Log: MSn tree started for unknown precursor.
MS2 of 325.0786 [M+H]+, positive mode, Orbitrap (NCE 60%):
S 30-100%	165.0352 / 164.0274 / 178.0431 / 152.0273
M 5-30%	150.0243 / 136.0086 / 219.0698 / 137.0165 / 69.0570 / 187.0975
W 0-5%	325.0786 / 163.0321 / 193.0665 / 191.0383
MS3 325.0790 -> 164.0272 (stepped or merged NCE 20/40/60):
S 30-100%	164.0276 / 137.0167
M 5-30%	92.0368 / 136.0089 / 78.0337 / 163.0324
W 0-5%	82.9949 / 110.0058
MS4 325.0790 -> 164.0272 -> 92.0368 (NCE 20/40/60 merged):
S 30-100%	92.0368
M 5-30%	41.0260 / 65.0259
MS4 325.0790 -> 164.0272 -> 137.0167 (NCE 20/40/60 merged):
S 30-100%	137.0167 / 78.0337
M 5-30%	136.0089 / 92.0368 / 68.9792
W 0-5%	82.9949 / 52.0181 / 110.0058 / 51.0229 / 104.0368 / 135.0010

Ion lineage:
C13H17N4O2S2+ -(C6H11NO2S)-> C7H6N3S+ -(CHN)-> C6H5N2S+
- Anyone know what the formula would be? C13H16N4O2S2
- Structure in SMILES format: O=S(=O)(C1CC1)N1CCN(c2nc3cnccc3s2)CC1
